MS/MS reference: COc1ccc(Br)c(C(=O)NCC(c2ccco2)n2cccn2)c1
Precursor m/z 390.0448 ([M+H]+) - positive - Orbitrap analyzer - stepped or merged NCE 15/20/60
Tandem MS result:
78.046 -> 10 = C6H6+
124.052 -> 25
169.936 -> 7 = C6H3BrO+
172.960 -> 3 = C6H6BrO+
182.955 -> 4
202.970 -> 4
212.955 -> 96 = C8H6BrO2+
322.007 -> 100 = C14H13BrNO3+
